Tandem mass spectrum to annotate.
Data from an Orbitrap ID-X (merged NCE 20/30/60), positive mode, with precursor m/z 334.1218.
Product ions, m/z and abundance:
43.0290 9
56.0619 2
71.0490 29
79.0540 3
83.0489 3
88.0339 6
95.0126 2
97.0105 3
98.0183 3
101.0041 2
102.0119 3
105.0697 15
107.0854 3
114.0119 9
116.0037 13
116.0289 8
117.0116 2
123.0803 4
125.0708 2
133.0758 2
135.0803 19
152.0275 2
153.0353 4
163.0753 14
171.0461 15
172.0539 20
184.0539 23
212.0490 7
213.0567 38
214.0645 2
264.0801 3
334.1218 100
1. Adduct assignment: [M+H]+
2. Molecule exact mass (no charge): 333.1147
3. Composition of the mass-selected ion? C16H20N3O3S+
4. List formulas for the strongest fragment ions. 184.0539 C7H10N3OS+, 172.0539 C6H10N3OS+, 135.0803 C9H11O+, 105.0697 C8H9+, 71.0490 C4H7O+
5. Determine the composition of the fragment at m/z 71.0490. C4H7O+
6. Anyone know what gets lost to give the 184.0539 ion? C9H10O2
7. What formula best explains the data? C16H19N3O3S
8. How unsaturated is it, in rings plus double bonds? 9
9. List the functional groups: amide; benzene ring
10. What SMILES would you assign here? C1CCC(c2nnc(NC(=O)COc3c(C)cccc3C)s2)O1
11. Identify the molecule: 2-(2,6-dimethylphenoxy)-N-(5-tetrahydro-2-furanyl-1,3,4-thiadiazol-2-yl)acetamide
